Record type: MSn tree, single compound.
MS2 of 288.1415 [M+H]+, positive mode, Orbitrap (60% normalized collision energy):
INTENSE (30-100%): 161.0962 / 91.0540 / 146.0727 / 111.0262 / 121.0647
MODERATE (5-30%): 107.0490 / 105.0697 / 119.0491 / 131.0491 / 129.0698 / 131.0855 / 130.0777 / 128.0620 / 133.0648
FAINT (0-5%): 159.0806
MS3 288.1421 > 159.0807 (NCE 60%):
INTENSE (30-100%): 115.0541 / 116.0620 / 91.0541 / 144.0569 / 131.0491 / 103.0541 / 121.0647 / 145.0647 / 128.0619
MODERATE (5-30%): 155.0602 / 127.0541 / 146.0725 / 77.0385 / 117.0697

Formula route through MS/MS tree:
C17H22NOS+ -(C6H11NS)-> C11H11O+
MolecularFormula: C17H21NOS
Identify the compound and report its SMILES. COc1cccc2c1CCC(NCCc1cccs1)C2
